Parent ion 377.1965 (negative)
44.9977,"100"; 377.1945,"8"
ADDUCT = [M+HCOO]-
FORMULA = C20H28O4
FRAGMENTS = 44.9977 CHO2-
SMILES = C=C1CC23CC1CCC2C1(C)CCCC2(CO)C(=O)OC(C21)C3O
NAME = 7beta,18-Dihydroxykaurenolide
REPORTED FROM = Gibberella fujikuroi, Fusarium fujikuroi
INSTRUMENT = Orbitrap ID-X
COLLISION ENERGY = NCE 20
